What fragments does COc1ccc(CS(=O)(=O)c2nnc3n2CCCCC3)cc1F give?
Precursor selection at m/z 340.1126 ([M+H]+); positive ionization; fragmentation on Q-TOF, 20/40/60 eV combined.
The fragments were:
77.0390:4[C6H5+] 96.0561:2[C4H6N3+] 105.0337:4[C7H5O+] 139.0557:70[C8H8FO+] 150.1034:11 190.0782:3 221.0967:3 244.1253:6 245.1330:18 261.1281:9 276.1520:100 340.1136:4[C15H19FN3O3S+]
CCS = 172.1
